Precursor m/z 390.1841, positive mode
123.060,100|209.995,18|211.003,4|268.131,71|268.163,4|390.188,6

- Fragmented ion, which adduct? [M+H]+
- Which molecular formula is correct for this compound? C21H20FN7
- Main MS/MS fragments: 268.131 C13H14N7+, 123.060 C8H8F+
- Translate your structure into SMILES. CC(Nc1cc(-c2cnn(C)c2)cc(Nc2cnccn2)n1)c1ccc(F)cc1
- What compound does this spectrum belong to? ilginatinib
- Which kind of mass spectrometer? Orbitrap ID-X
- Energy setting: NCE 30%
